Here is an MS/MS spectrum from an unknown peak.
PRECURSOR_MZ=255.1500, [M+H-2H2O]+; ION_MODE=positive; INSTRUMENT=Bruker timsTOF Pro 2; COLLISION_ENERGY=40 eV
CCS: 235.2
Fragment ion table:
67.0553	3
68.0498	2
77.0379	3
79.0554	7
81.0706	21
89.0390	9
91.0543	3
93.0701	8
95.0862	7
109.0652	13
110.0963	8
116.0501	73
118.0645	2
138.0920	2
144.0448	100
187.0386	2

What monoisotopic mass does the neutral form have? 290.1630. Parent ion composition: C16H19N2O+. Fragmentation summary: 144.0448 C9H6NO+, 109.0652 C7H9O+, 81.0706 C6H9+. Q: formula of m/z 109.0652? C7H9O+. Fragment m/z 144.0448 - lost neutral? C7H13N. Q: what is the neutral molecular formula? C16H22N2O3. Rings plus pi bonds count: 7. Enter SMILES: C=CC1OCCC1c1noc(CC2CCC3(CCC3)O2)n1.
